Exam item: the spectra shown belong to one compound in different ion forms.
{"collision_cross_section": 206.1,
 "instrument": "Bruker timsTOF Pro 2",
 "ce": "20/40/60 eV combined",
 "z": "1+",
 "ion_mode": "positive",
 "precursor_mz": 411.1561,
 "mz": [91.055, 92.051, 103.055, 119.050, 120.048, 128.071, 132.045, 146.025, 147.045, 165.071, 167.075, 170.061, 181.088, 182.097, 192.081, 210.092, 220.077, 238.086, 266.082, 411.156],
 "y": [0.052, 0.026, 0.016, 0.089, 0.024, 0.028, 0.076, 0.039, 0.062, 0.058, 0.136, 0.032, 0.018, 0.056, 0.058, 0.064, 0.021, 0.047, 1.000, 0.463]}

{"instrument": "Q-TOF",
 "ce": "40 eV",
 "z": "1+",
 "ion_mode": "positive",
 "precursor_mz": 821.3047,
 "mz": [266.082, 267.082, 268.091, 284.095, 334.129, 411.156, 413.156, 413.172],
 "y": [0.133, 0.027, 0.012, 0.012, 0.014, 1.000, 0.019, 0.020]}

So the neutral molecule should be 410.1488 from 411.1561 as [M+H]+, 410.1487 from 821.3047 as [2M+H]+.
{"formula": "C22H22N2O6", "fragments": "from the [2M+H]+ precursor, 411.156 C22H23N2O6+; 266.082 C16H12NO3+", "smiles": "O=C(Nc1cccc(C(=O)N2CCC(O)(C(=O)O)CC2)c1)C1Cc2ccccc2O1"}
